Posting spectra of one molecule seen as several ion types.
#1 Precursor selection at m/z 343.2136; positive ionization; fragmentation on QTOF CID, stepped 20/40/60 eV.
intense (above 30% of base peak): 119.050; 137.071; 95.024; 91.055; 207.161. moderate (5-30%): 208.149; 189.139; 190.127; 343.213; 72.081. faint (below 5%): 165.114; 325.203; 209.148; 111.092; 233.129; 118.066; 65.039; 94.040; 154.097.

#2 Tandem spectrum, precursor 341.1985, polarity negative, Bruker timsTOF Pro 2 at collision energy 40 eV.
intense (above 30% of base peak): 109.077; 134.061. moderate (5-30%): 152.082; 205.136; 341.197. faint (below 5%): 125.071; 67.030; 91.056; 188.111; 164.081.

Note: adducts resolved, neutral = 342.2063 from 343.2136 as [M+H]+, 342.2058 from 341.1985 as [M-H]-.
Q: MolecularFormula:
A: C19H26N4O2
Q: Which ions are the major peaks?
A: from the [M+H]+ precursor, 207.161 C11H19N4+, 137.071 C7H9N2O+, 119.050 C8H7O+, 95.024 C4H3N2O+, 91.055 C7H7+
Q: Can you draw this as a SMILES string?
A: c1ccc(C)c(C(=O)NC(C)C(C)NC(=O)c2cnn(CCC)c2)c1
